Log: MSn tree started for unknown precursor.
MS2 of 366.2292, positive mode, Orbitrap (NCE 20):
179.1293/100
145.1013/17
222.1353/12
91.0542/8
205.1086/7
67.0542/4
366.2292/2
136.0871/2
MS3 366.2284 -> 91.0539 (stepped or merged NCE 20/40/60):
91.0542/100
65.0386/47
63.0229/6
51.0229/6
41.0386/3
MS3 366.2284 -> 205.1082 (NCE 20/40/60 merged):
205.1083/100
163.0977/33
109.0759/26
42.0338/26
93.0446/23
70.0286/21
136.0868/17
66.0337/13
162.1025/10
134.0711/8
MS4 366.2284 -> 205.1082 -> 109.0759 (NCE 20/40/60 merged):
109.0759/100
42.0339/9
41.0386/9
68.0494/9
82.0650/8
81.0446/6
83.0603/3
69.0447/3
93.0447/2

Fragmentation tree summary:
C21H28N5O+ -(C14H21N5O)-> C7H7+
C21H28N5O+ -(C11H15N)-> C10H13N4O+ -(C4H4N2O)-> C6H9N2+
1. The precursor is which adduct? [M+H]+
2. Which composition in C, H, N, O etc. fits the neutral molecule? C21H27N5O
3. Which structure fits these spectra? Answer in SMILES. C(=C)CCC(NC(=O)N1CCN(c2nccnc2C)CC1)c1ccccc1
